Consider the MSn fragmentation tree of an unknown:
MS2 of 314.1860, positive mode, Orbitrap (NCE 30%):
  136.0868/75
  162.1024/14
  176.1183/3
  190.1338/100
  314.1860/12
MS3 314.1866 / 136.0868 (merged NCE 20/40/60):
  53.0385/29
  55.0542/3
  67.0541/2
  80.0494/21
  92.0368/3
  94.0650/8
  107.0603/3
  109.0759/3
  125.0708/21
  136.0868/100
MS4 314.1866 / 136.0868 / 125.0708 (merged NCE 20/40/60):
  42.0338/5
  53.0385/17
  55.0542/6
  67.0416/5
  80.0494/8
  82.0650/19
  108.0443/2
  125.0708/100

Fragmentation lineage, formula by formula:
C18H24N3O2+, minus C11H14O2 gives C7H10N3+
ADDUCT: [M+H]+
FORMULA: C18H23N3O2
SMILES: COc1ccc(OC2CCN(c3ncc(C)c(C)n3)CC2)cc1
